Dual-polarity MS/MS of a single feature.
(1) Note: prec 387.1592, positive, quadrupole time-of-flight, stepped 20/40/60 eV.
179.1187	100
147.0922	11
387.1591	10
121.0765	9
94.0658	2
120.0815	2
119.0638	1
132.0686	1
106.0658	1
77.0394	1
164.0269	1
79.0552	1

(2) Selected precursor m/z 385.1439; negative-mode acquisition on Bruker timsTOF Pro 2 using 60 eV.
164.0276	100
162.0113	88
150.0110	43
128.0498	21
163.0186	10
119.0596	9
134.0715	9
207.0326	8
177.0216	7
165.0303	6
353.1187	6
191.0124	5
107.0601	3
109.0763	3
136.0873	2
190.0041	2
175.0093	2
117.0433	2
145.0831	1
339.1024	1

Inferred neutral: 386.1519 from 387.1592 as [M+H]+; 386.1512 from 385.1439 as [M-H]-
Proposed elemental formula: C20H23ClN4O2. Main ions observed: from the [M-H]- precursor, 164.0276 C9H7ClN-, 162.0113 C9H5ClN-, 150.0110 C8H5ClN-, 128.0498 C9H6N-, 119.0596 C7H7N2-. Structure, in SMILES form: COCCn1cc2c(n1)C(NC(=O)Cc1c[nH]c3ccc(Cl)cc13)CCC2.
